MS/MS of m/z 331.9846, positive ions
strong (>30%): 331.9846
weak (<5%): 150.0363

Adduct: [M+H]+
Formula: C14H10BrN3S
Name: 5-BROMO-N-(4-PHENYL-1,3-THIAZOL-2-YL)PYRIDIN-2-AMINE
Smiles: Brc1ccc(Nc2nc(-c3ccccc3)cs2)nc1
Instrument: Orbitrap ID-X
Collision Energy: 20% (normalized)
